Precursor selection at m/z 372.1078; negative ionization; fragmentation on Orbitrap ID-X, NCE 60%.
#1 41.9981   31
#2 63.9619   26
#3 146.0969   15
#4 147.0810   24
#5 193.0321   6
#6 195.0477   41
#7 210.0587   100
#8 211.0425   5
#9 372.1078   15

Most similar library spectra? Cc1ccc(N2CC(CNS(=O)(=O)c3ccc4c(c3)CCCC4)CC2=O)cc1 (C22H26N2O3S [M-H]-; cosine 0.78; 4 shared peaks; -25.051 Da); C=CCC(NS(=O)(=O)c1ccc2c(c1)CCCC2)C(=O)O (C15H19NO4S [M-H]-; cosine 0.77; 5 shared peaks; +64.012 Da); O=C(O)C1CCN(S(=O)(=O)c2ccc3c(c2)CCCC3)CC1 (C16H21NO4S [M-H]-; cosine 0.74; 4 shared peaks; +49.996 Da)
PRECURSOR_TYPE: [M-H]-
Formulas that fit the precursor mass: C17H21F2NO4S (-2.3 ppm), C15H15F4N5O2 (-3.0 ppm), C12H19N7O5S (-4.7 ppm); 54 CHNOPSFCl formulas within 5 ppm
Which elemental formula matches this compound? C17H21F2NO4S
Give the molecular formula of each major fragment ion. 63.9619 O2S-; 41.9981 CNO-
Q: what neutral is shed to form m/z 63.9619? C17H20F2NO2
Best-matching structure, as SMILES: O=C(NS(=O)(=O)c1ccc2c(c1)CCCC2)C(F)(F)C1CCOCC1
